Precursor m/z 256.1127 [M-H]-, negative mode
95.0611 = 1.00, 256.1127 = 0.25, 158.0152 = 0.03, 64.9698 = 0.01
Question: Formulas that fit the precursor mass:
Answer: C11H19N3O2S (+0.7 ppm), C8H20FN3O3S (-3.8 ppm), C8H17F2N3O4 (+4.9 ppm); 10 CHNOPSFCl formulas within 5 ppm
Question: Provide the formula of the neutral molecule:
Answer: C11H19N3O2S
Question: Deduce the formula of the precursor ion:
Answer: C11H18N3O2S-
Question: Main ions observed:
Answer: 95.0611 C5H7N2-
Question: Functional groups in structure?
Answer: sulfonamide; pyrazole
Question: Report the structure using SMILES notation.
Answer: Cc1n[nH]c(C)c1S(=O)(=O)NCC1CCCC1
Question: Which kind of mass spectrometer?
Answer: Orbitrap ID-X
Question: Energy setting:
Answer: NCE 30
